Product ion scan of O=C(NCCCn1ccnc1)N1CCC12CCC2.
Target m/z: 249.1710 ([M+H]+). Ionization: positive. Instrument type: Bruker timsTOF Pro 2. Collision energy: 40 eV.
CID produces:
m/z 70.065 (31), 73.040 (43), 79.054 (71), 81.070 (97), 82.065 (37), 85.040 (465), 101.071 (162), 113.071 (999), 124.076 (88), 152.082 (116), 181.134 (21).
CCS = 163.0
